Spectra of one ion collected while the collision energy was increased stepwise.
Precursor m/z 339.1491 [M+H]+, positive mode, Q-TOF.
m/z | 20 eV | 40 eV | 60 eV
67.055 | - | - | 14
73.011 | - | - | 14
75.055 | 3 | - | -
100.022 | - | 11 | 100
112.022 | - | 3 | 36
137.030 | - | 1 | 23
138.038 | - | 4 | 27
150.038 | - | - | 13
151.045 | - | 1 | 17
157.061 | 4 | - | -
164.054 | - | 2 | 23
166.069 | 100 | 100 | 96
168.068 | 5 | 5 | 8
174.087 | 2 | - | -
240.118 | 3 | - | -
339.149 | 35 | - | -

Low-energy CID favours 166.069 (C9H12NS+), whereas high-energy CID favours 100.022 (C4H6NS+).
FRAGMENTS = 166.069 C9H12NS+, 164.054 C9H10NS+, 151.045 C8H9NS+, 150.038 C8H8NS+, 138.038 C7H8NS+, 137.030 C7H7NS+, 112.022 C5H6NS+, 100.022 C4H6NS+
FORMULA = C15H22N4O3S
SMILES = Cc1csc(C2(NC(=O)CNC(=O)CNC(C)=O)CCCC2)n1
